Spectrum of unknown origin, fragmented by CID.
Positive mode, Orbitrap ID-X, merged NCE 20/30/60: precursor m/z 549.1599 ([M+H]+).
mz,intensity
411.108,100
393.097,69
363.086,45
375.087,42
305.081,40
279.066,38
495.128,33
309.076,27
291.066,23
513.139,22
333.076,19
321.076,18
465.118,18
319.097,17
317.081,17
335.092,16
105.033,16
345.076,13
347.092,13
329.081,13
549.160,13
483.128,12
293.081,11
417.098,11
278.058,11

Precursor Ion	C26H29O13+
Formula	C26H28O13
Class	Flavonoid glycosides
Groups	phenol, alcohol, benzene ring
Name	Chrysin 6-C-glucoside 8-C-arabinoside
Smiles	OC1C(O)C(CO)OC(c2c(O)c(C3OCC(O)C(O)C3O)c3oc(-c4ccccc4)cc(=O)c3c2O)C1O
